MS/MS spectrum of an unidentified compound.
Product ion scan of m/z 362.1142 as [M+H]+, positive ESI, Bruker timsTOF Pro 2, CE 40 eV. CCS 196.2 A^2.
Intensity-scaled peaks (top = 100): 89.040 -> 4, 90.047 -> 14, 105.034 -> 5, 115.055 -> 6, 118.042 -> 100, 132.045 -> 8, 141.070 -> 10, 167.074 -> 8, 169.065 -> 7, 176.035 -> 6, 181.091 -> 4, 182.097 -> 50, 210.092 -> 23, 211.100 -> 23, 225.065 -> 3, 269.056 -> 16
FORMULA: C20H15N3O4
NAME: 4-{[5-(furan-2-yl)-2-oxo-2,3-dihydro-1,3,4-oxadiazol-3-yl]methyl}-N-phenylbenzamide
SMILES: n1c(-c2ccco2)oc(=O)n1Cc1ccc(C(=O)Nc2ccccc2)cc1
